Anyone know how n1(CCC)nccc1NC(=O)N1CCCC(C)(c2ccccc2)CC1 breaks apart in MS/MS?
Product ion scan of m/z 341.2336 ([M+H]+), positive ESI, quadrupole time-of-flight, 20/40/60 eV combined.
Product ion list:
82.041: 54 (C3H4N3+); 91.055: 98 (C7H7+); 105.071: 141 (C8H9+); 110.036: 879 (C4H4N3O+); 112.113: 21 (C7H14N+); 117.070: 51 (C9H9+); 131.086: 42 (C10H11+); 145.102: 23 (C11H13+); 152.082: 999 (C7H10N3O+); 190.160: 690 (C13H20N+); 341.234: 809 (C20H29N4O+)
Ion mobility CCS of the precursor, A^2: 182.1
